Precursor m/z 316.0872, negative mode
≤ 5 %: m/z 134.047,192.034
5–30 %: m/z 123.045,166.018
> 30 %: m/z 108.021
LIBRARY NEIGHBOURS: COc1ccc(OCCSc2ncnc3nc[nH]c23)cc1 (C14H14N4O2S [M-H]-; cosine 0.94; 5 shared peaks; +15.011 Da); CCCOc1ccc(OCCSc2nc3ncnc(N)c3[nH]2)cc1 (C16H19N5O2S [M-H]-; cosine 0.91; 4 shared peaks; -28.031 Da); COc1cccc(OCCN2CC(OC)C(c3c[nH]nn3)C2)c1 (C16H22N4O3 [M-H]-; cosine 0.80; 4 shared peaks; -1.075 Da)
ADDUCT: [M-H]-
FORMULA: C14H15N5O2S
CLASS: Organoheterocyclic compounds > Imidazopyrimidines
SMILES: COc1ccccc1OCCSc1nc2ncnc(N)c2[nH]1
INSTRUMENT: Orbitrap ID-X
COLLISION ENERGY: 60% (normalized)
